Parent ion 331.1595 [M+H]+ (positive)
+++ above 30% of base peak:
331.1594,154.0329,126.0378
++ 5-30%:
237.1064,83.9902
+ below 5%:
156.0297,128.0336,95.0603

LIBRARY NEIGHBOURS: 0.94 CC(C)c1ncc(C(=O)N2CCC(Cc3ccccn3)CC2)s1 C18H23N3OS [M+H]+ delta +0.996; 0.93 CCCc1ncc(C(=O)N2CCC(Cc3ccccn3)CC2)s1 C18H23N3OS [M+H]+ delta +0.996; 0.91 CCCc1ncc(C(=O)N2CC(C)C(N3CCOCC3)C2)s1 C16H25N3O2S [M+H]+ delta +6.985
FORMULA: C17H22N4OS
SMILES: CCCc1ncc(C(=O)N2CCC(Nc3cccnc3)CC2)s1
INSTRUMENT: Bruker timsTOF Pro 2
COLLISION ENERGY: 20/40/60 eV combined
CCS: 185.0
